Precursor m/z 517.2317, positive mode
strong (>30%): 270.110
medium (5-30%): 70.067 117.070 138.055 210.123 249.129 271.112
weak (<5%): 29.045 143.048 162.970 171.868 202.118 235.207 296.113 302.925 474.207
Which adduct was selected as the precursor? [2M+Na]+
Which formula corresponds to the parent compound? C14H17NO3
Rings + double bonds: 7
Structure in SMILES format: Cc1ccc(CC(=O)NC2(C(=O)O)CCC2)cc1
MS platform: Bruker timsTOF Pro 2
Energy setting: stepped 20/40/60 eV
Collision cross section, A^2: 216.8
